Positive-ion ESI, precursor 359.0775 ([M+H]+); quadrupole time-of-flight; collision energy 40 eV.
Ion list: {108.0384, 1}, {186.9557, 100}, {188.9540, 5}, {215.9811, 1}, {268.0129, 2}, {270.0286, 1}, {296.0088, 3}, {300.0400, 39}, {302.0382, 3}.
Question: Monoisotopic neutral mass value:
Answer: 358.0692
Question: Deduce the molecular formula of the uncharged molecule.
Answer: C15H20BrFN2O2
Question: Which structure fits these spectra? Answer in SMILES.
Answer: CNC(=O)C1(COC)CCCN1Cc1c(F)cccc1Br
